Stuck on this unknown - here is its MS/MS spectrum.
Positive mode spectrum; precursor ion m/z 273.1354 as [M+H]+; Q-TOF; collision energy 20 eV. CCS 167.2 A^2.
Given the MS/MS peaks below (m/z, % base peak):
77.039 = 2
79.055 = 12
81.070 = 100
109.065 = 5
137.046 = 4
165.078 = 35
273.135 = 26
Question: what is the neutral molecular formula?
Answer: C14H16N4O2
Question: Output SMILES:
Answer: CCOc1cnc(-c2noc(C3CC=CCC3)n2)cn1
